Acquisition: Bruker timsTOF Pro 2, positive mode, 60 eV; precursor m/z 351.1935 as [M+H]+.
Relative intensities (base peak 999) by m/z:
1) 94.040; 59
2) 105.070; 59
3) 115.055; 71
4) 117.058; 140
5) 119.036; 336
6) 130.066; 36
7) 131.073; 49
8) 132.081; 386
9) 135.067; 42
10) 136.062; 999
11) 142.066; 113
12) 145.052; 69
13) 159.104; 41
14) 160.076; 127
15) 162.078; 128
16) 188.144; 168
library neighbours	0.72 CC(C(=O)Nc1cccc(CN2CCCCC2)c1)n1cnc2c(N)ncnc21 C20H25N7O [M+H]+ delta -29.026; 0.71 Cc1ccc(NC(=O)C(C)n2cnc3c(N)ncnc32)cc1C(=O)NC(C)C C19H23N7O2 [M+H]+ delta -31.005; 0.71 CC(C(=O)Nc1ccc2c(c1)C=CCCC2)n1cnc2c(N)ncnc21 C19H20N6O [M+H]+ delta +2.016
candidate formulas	C13H27ClF4N4 (+0.5 ppm), C19H22N6O (+2.0 ppm), C8H25ClF2N10O (-2.0 ppm), C14H28FN4O3P (-5.9 ppm); 42 CHNOPSFCl formulas within 10 ppm
formula	C19H22N6O
diagnostic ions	136.062 = protonated adenine
smiles	CC(C(=O)Nc1ccc2c(c1)CCCCC2)n1cnc2c(N)ncnc21
